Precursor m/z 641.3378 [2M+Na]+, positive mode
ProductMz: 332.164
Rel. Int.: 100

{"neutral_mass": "309.1740", "formula": "C17H24FNO3", "precursor_ion": "C34H48F2N2NaO6+", "fragments": "332.164 C17H24FNNaO3+", "instrument": "Bruker timsTOF Pro 2", "collision_energy": "20 eV", "ccs": "270.9"}
